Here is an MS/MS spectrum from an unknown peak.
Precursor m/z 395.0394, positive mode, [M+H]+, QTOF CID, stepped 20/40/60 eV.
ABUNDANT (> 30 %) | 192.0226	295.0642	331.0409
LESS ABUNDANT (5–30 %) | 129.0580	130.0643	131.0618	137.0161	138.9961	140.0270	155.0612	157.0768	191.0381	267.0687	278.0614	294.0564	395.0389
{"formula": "C18H16Cl2N2O2S", "smiles": "CS(=O)Cc1ccc(Cl)c(NCc2ncc(-c3cccc(Cl)c3)o2)c1"}
